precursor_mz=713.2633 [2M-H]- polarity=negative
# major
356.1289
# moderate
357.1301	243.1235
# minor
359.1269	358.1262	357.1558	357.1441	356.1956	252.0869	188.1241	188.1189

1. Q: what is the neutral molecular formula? C18H20ClN5O
2. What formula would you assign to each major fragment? 356.1289 C18H19ClN5O-; 243.1235 C13H15N4O-
3. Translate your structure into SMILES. O=C(c1ccncc1Cl)N1CC(c2nc(C3CC3)n[nH]2)C(C2CC2)C1
4. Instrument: Bruker timsTOF Pro 2
5. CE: 60 eV
6. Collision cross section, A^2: 262.0
